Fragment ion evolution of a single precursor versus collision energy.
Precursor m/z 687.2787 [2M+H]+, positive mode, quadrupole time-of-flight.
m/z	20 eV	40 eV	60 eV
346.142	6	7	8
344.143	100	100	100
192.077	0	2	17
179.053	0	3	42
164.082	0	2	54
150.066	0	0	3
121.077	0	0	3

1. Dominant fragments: 192.077 C9H10N3O2+; 179.053 C10H11OS+; 164.082 C8H10N3O+
2. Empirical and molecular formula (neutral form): C18H21N3O2S
3. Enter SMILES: CC1CCc2sc(C(=O)N3CCc4nn(C)c(=O)cc4C3)cc2C1
